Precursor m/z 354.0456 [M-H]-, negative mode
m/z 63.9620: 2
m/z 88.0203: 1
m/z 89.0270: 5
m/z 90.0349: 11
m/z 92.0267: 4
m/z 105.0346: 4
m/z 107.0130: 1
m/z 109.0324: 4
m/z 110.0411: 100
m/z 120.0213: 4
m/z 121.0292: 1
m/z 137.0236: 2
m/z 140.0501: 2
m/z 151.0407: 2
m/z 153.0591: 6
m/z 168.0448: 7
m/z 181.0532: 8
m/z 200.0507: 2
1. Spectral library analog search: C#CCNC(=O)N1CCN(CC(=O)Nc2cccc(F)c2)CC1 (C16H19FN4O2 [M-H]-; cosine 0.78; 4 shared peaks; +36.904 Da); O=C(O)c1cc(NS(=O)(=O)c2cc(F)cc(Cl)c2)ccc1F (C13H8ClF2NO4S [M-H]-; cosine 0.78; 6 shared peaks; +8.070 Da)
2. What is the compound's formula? C15H14FNO6S
3. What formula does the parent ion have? C15H13FNO6S-
4. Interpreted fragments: 110.0411 C6H5FN-; 90.0349 C6H4N-; 89.0270 C6H3N-
5. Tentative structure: COc1cc(S(=O)(=O)Nc2ccccc2F)cc(C(=O)O)c1OC
6. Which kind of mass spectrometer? Bruker timsTOF Pro 2
7. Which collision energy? 60 eV
8. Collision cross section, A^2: 176.0
